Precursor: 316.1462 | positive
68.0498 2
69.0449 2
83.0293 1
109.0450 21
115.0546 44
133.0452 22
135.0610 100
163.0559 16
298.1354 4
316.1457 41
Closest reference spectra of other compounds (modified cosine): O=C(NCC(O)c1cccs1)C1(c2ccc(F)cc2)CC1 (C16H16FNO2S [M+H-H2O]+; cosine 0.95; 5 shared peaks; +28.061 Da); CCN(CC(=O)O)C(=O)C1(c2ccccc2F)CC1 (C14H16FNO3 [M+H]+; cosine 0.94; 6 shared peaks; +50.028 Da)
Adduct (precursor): [M+H]+
Formula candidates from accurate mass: C19H22ClNO (-0.2 ppm), C18H22NO2P (+0.3 ppm), C17H18FN3O2 (+2.0 ppm); 34 CHNOPSFCl formulas within 10 ppm
Formula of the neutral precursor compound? C17H18FN3O2
Formula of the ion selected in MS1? C17H19FN3O2+
Fragmentation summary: 135.0610 C9H8F+; 133.0452 C9H6F+; 115.0546 C9H7+
Groups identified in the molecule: amide, alcohol, benzene ring, pyrazole, aryl fluoride
What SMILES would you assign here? C1C(O)C(n2cccn2)C1NC(=O)C1(c2ccccc2F)CC1
Instrument: Bruker timsTOF Pro 2
Energy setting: 20/40/60 eV combined
Collision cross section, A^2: 167.5
